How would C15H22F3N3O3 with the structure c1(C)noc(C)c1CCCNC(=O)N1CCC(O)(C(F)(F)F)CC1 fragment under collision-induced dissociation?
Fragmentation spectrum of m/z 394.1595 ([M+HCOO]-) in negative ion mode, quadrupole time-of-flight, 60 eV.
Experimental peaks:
**5 to 30%** 83.0500 [C5H7O-], 98.0593 [C5H8NO-], 179.0849
**over 30%** 179.0807 [C7H10F3N2-], 124.0758 [C7H10NO-], 151.0872 [C8H11N2O-], 181.0976 [C9H13N2O2-], 96.0454 [C5H6NO-]
Ion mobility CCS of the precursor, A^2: 184.6
